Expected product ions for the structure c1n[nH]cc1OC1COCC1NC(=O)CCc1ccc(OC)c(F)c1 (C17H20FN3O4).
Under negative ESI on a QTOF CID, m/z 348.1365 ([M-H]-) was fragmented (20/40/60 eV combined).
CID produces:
{"peakList": {"119.050": [729, "C8H7O-"],"158.083": [163, "C7H12NO3-"],"168.079": 982,"196.077": [1000, "C10H11FNO2-"],"240.049": 53,"243.034": 807,"256.117": 256,"315.094": 55}}
